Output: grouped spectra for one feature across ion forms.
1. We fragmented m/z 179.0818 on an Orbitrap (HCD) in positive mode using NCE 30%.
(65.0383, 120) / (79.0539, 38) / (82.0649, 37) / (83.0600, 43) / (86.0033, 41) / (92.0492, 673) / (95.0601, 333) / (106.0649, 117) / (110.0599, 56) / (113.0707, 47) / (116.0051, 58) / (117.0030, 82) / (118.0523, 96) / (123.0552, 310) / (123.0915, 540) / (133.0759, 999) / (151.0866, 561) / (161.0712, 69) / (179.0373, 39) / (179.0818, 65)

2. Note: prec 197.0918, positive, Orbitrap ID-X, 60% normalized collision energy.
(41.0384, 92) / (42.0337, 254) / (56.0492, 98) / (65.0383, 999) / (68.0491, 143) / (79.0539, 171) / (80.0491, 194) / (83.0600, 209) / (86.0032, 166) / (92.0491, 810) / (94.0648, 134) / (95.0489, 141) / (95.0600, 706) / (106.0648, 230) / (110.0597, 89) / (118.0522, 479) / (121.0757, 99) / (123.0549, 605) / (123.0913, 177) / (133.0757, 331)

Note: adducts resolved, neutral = 196.0851 from 179.0818 as [M+H-H2O]+; 196.0845 from 197.0918 as [M+H]+.
FORMULA	C9H12N2O3
FRAGMENTS	from the [M+H]+ precursor, 133.0757 C8H9N2+, 123.0549 C6H7N2O+, 118.0522 C7H6N2+, 95.0600 C5H7N2+, 92.0491 C6H6N+
SMILES	Cn1cc(C(=O)O)c(C2CCOC2)n1
